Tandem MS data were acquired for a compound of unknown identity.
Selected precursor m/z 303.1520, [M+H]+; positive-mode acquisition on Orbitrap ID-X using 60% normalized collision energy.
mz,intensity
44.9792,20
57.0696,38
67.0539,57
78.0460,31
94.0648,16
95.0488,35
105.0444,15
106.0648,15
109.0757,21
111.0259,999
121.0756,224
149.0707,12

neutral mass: 302.1453
precursor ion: C17H23N2OS+
fragments: 121.0756 C7H9N2+; 111.0259 C6H7S+; 78.0460 C6H6+; 67.0539 C5H7+; 57.0696 C4H9+
diagnostic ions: 57.0696 = butyl cation
formula: C17H22N2OS
rdbe: 8
groups: amide, aniline nitrogen, benzene ring, thiophene
smiles: Cc1ccc(CNc2cccc(NC(=O)CC(C)C)c2)s1
